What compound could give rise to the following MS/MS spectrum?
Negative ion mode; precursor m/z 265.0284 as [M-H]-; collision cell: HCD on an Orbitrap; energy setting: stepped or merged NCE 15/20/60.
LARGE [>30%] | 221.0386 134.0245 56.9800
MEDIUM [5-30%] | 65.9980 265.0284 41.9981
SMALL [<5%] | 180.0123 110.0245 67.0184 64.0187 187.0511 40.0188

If [M-H]- is correct, the neutral compound is 265.0284 + 1.0073 = 266.0357 Da.
Exam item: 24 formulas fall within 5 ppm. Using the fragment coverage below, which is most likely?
C11H10N2O4S -1.7 ppm, 89%
C8H8F2N2O6 +2.4 ppm, 38%
C9H4F2N6O2 -2.6 ppm, 74%
C11H7F5O2 -3.5 ppm, 36%
C10H8FN4O2P -4.6 ppm, 39%
Formula C11H10N2O4S matches the most product ion signal (-1.7 ppm, 8 rings plus double bonds).
Assigned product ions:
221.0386 C10H9N2O2S-, loss of carbon dioxide (CO2)
110.0245 C5H4NO2-, loss of C6H5NO2S
67.0184 C4H3O-, loss of C7H6N2O3S
41.9981 CNO-, loss of C10H9NO3S; cyanate
Substructures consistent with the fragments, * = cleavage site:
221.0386 *c1csc(CCNC(=O)c2ccco2)n1
110.0245 *NC(=O)c1ccco1
67.0184 *c1ccco1
We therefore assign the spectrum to O=C(O)c1csc(CCNC(=O)c2ccco2)n1, a compound of formula C11H10N2O4S.
Positional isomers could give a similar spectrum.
